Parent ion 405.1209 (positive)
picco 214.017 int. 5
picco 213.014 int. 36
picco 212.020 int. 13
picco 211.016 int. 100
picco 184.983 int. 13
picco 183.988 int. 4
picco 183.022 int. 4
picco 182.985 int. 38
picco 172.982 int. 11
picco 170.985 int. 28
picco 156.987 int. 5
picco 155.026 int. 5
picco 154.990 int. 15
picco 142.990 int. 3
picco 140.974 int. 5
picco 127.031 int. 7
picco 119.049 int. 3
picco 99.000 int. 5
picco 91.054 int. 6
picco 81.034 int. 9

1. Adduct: [M+H]+
2. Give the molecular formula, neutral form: C20H21ClN2O5
3. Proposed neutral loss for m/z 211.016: C10H14N2O2
4. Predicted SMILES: O=C(NCc1ccco1)C1CCCN1C(=O)c1cc(Cl)c2c(c1)OCCCO2
5. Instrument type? Bruker timsTOF Pro 2
6. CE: 60 eV
7. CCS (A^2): 201.3
